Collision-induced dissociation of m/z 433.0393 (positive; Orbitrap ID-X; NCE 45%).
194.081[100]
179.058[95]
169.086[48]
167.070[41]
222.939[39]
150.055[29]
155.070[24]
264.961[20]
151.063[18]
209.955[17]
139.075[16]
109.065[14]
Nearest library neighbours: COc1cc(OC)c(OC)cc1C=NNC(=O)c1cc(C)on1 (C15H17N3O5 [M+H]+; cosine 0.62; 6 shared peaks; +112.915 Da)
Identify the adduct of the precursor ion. [M+H]+
Suggest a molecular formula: C19H17BrN2O5
Calculated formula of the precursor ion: C19H18BrN2O5+
Structure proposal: COc1cc(OC)c(C=NNC(=O)c2cc3cc(Br)ccc3o2)c(OC)c1
